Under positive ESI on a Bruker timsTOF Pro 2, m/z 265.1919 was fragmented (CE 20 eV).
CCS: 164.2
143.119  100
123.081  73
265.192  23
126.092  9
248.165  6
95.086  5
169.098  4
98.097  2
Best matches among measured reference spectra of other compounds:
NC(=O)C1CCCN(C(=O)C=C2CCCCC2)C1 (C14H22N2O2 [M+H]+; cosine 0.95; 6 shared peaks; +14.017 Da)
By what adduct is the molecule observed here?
[M+H]+
Molecule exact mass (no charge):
264.1838
Formula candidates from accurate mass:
C12H25FN2O3 (-1.1 ppm), C15H24N2O2 (+3.2 ppm), C8H21FN8O (+9.0 ppm), C12H28N2O2S (-9.6 ppm); 8 CHNOPSFCl formulas within 10 ppm
Molecular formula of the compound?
C15H24N2O2
Major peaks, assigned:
248.165 C15H22NO2+, 169.098 C8H13N2O2+, 143.119 C7H15N2O+, 126.092 C7H12NO+, 123.081 C8H11O+, 95.086 C7H11+
Top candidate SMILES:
CC1CCC(C(N)=O)CN1C(=O)C=C1CCCCC1
